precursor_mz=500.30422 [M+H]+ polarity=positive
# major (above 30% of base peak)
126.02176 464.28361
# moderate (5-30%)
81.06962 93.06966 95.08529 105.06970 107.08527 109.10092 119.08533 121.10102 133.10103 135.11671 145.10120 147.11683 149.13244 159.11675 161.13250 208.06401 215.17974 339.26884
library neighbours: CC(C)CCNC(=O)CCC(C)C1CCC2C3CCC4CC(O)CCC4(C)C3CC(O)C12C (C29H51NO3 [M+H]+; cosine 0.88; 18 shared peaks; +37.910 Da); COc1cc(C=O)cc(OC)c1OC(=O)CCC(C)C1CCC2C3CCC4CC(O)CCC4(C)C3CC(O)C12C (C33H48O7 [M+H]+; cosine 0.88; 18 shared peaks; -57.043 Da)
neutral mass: 499.2968
formula: C26H45NO6S
fragments: 464.28361 C26H42NO4S+; 126.02176 C2H8NO3S+; 107.08527 C8H11+
class: Lipids and lipid-like molecules > Steroids and steroid derivatives > Bile acids, alcohols and derivatives
np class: Terpenoids > Steroids
smiles: C1(C(C)CCC(=O)NCCS(=O)(=O)O)CCC2C3CCC4CC(O)CCC4(C)C3CC(O)C12C
name: Taurodeoxycholic acid
instrument: Orbitrap ID-X
collision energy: merged NCE 15/20/30/60
